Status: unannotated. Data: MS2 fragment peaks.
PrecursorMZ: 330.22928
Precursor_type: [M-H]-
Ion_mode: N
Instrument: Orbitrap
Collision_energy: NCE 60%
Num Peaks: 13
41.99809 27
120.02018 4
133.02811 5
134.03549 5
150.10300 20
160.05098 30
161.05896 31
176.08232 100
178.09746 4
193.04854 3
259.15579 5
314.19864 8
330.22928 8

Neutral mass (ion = [M-H]-): 330.22928 + 1.0073 = 331.2366 Da.
At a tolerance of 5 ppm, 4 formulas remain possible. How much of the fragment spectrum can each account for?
C18H37NS2 -0.6 ppm, 6%
C18H29N5O -2.0 ppm, 99%
C17H33NO5 +2.1 ppm, 11%
Result: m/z 176.08232 explained (C9H10N3O-, C18H29N5O); not explained (C17H33NO5).
Selected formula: C18H29N5O (error -2.0 ppm, RDBE 7).
Breaking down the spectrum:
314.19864 C17H24N5O-, loss of CH4
176.08232 C9H10N3O-, loss of C9H18N2
161.05896 C8H7N3O-, loss of C10H21N2
160.05098 C8H6N3O-, loss of C10H22N2
150.10300 C8H12N3-, loss of C10H16N2O
134.03549 C6H4N3O-, loss of C12H24N2
41.99809 CNO-, loss of C17H28N4; cyanate
Fragment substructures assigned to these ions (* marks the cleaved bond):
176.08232 *C(=O)Nc1cnc(C(C)(C)C)nc1
150.10300 *Nc1cnc(C(C)(C)C)nc1
Result: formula C18H29N5O, SMILES CC(C)(C)c1ncc(NC(=O)N2CCCC(N3CCCC3)C2)cn1
Why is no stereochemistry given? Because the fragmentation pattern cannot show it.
